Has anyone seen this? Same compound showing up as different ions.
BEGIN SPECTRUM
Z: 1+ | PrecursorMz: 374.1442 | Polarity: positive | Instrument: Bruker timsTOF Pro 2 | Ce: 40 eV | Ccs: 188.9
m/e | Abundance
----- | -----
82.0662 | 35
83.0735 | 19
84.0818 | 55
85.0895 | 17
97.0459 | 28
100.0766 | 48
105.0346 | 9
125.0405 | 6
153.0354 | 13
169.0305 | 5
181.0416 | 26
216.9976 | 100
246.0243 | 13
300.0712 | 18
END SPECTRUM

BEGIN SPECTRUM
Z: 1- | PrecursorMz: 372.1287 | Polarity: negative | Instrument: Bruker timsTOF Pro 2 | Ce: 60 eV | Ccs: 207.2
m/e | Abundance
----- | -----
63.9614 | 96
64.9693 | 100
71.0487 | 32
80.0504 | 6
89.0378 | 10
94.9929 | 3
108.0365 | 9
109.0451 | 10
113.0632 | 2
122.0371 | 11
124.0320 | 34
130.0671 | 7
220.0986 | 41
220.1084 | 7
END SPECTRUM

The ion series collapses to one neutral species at 373.1369 from 374.1442 as [M+H]+; 373.1360 from 372.1287 as [M-H]-.
What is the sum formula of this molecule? C17H24FNO5S
Q: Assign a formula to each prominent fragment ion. from the [M+H]+ precursor, 216.9976 C8H6FO4S+, 100.0766 C5H10NO+, 97.0459 C6H6F+, 84.0818 C5H10N+, 82.0662 C5H8N+
In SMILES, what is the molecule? Cc1cc(C(=O)O)c(F)c(S(=O)(=O)N2CCC(OCC(C)C)CC2)c1
